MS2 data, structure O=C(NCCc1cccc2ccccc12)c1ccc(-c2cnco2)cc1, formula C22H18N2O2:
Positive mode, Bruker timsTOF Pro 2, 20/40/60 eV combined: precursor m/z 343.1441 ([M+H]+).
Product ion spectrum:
strong (>30%): 172.040
medium (5-30%): 89.039 116.050 144.045 153.070 154.078 155.086 343.144
weak (<5%): 115.055 117.034 127.055 129.070
Ion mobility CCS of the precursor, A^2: 183.3
